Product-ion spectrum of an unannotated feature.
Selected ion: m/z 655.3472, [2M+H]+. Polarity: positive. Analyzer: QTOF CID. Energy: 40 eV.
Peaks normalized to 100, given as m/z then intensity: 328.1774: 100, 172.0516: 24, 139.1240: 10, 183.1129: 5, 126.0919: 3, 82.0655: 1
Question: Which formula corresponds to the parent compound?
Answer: C17H21N5O2
Question: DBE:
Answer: 10
Question: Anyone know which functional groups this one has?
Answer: amide, pyridine, piperidine, pyrazole
Question: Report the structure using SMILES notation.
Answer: c1cncc(-n2cc(C(=O)N3CCC(CC(=O)NC)CC3)cn2)c1
